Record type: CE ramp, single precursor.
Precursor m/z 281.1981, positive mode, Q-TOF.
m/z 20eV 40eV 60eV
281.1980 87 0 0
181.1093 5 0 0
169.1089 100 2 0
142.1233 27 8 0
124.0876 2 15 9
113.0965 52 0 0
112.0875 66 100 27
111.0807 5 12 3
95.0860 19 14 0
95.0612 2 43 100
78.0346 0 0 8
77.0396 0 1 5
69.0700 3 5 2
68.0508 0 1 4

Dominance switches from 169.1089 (C7H13N4O+) to 95.0612 (C5H7N2+) across the collision energy range.
adduct: [M+H]+
formula: C14H24N4O2
smiles: Cc1n[nH]c(C)c1NC(=O)CNC(C)C1CCOCC1
